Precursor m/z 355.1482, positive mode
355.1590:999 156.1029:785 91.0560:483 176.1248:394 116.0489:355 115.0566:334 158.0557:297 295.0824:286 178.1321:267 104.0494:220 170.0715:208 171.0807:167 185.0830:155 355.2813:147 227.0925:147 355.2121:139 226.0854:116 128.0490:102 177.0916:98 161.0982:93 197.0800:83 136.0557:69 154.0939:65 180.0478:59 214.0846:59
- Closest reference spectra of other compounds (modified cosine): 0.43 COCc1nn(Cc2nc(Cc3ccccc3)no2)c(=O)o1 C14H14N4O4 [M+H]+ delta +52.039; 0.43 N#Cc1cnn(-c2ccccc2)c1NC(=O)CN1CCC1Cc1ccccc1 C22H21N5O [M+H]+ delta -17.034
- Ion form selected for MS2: [M+H]+
- Which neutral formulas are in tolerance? C20H22N2O2S (+2.0 ppm), C25H22S (-9.3 ppm), C16H18N8S (+9.6 ppm); 78 CHNOPSFCl formulas within 10 ppm
- What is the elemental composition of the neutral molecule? C20H22N2O2S
- Which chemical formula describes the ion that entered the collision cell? C20H23N2O2S+
- Fragment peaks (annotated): 128.0490 C9H6N+, 116.0489 C8H6N+, 104.0494 C7H6N+
- Deduced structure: c12c(cccc1C(C)C)CN(S(=O)(=O)Cc1cccc(C#N)c1)CC2
- Name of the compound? 3-({[5-(propan-2-yl)-1,2,3,4-tetrahydroisoquinolin-2-yl]sulfonyl}methyl)benzonitrile
- MS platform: Bruker timsTOF Pro 2
- Which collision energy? stepped 20/40/60 eV
- CCS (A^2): 193.5
